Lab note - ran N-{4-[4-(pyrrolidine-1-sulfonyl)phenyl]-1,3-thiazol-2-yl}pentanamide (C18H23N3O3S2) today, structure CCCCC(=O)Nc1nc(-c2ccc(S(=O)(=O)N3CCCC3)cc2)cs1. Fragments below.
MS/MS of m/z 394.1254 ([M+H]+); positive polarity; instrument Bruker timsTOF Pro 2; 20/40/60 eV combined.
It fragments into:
strong (>30%): 176.041 [C9H8N2S+] 310.069 [C13H16N3O2S2+] 394.126 [C18H24N3O3S2+]
medium (5-30%): 134.022 175.033 [C9H7N2S+]
weak (<5%): 104.050
CCS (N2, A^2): 205.9
